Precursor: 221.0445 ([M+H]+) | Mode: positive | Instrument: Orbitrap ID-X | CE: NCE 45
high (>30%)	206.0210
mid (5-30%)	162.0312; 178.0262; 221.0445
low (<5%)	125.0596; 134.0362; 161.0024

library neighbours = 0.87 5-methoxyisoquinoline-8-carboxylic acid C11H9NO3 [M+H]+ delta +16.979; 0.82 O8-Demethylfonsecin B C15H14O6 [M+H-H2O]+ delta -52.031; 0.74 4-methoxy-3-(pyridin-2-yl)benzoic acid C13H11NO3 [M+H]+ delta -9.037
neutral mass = 220.0372
formula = C11H8O5
fragments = 206.0210 C10H6O5+, 178.0262 C9H6O4+, 162.0312 C9H6O3+, 134.0362 C8H6O2+
groups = carboxylic acid, methoxy, benzene ring
smiles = COc1cccc2oc(C(=O)O)cc(=O)c12
name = 5-METHOXY-4-OXO-4H-CHROMENE-2-CARBOXYLIC ACID
